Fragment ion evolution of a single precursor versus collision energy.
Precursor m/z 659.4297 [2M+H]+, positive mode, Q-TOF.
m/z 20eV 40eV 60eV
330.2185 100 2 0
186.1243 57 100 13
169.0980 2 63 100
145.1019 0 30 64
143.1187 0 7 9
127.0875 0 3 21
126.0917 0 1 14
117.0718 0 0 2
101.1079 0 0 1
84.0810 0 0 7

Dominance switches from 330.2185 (C19H28N3O2+) to 169.0980 (C8H13N2O2+) across the collision energy range.
formula	C19H27N3O2
smiles	CC(=O)N1CCC(NC(=O)NC2CCCCc3ccccc32)CC1
